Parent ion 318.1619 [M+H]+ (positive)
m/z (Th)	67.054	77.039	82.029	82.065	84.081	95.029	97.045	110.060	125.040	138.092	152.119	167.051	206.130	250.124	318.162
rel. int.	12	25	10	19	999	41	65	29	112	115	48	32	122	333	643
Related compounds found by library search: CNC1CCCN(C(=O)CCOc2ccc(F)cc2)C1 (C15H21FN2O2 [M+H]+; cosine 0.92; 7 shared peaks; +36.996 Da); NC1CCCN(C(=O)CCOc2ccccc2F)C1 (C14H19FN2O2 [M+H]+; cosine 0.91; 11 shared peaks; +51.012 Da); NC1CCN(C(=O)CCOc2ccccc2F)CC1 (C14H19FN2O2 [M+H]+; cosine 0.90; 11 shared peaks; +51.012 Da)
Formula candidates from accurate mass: C11H26Cl2FN5 (-1.0 ppm), C17H20FN3O2 (+2.1 ppm), C12H20F5N3O (+6.2 ppm), C12H23N5O3S (+7.8 ppm), C10H25FN3O5P (+9.6 ppm); 29 CHNOPSFCl formulas within 10 ppm
Assigned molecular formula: C17H20FN3O2
MS2 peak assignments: 250.124 C14H17FNO2+, 138.092 C8H12NO+, 84.081 C5H10N+
What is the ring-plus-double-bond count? 9
Functional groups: amide, benzene ring, piperidine, pyrazole, aryl fluoride
What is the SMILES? O=C(CCOc1ccccc1F)N1CCCC(n2cccn2)C1
Which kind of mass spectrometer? Bruker timsTOF Pro 2
Collision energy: stepped 20/40/60 eV
Collision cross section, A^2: 164.6
